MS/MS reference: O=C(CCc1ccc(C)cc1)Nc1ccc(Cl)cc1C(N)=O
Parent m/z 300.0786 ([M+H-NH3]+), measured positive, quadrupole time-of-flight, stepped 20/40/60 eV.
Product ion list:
intense, > 30 % at m/z 105.0703.
moderate, 5–30 % at m/z 77.0387 / 79.0543 / 103.0545 / 282.0683 / 300.0794.
